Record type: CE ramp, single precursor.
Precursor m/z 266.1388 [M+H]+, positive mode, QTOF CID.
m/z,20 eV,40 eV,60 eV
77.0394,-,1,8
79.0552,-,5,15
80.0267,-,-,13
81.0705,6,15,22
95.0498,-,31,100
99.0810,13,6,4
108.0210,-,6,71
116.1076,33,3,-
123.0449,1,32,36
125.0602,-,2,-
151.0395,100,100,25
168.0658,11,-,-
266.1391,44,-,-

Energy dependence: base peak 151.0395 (C8H7O3+) at low CE -> 95.0498 (C6H7O+) at high CE.
1. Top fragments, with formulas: 168.0658 C8H10NO3+, 151.0395 C8H7O3+, 123.0449 C7H7O2+, 116.1076 C6H14NO+, 108.0210 C6H4O2+, 99.0810 C6H11O+, 95.0498 C6H7O+, 81.0705 C6H9+
2. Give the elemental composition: C14H19NO4
3. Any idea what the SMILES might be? c1cc(O)c(C(=O)NC2CCCOCC2)cc1OC
